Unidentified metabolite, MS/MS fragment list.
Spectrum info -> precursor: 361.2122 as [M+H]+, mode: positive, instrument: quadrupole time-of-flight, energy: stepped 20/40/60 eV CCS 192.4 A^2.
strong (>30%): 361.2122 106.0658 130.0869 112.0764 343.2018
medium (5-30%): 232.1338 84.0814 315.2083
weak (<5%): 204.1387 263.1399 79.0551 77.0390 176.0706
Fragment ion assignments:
343.2018 C20H27N2O3+, 232.1338 C14H18NO2+, 130.0869 C6H12NO2+, 112.0764 C6H10NO+, 106.0658 C7H8N+
From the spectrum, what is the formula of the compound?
C20H28N2O4
Rings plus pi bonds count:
8
SMILES:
CC(C)(C)CC(=O)Nc1ccc(CC(=O)N2CCCC(C(=O)O)C2)cc1
